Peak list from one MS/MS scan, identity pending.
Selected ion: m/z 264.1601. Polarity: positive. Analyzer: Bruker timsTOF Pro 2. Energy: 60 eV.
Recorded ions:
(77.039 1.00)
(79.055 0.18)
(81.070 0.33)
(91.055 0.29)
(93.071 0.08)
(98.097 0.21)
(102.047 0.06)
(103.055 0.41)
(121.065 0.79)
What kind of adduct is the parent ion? [M+H]+
Proposed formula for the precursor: C15H22NO3+
Annotate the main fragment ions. 121.065 C8H9O+; 103.055 C8H7+; 91.055 C7H7+; 81.070 C6H9+; 77.039 C6H5+
Fragment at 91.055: C7H7+
Which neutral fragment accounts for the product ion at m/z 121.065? C7H13NO2
Diagnostic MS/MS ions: 91.055 = benzyl/tropylium, 77.039 = phenyl
Formula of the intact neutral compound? C15H21NO3
Functional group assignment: amide; phenol; alcohol; benzene ring
What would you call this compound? 2-(3-hydroxy-4-methylphenyl)-N-[(1R,2R)-2-hydroxycyclohexyl]acetamide
Structure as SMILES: Cc1ccc(CC(=O)NC2CCCCC2O)cc1O
